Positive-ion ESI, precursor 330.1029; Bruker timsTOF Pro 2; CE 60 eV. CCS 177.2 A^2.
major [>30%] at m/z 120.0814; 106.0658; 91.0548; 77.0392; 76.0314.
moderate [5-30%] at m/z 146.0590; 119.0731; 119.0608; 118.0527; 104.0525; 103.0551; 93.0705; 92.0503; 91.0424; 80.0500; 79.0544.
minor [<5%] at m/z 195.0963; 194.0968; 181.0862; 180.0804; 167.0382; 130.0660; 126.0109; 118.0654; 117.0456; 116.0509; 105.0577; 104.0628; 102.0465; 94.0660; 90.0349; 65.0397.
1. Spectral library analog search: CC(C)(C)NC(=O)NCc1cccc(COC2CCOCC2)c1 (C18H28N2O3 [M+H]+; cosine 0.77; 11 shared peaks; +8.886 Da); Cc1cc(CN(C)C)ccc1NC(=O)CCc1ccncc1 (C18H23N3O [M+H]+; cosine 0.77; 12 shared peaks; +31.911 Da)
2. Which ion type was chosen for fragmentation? [M+H]+
3. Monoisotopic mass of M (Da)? 329.0946
4. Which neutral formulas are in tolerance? C12H22ClFNO4P (-0.8 ppm), C14H20ClN3O2S (-2.6 ppm), C15H15N5O2S (+3.0 ppm), C11H15N5O7 (-4.6 ppm), C9H17ClF5N3O2 (+8.1 ppm); 64 CHNOPSFCl formulas within 10 ppm
5. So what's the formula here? C15H15N5O2S
6. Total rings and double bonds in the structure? 11
7. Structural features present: aniline nitrogen, sulfonamide, benzene ring
8. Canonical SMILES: Cc1cccc(C)c1NS(=O)(=O)c1cccc(-n2cnnn2)c1
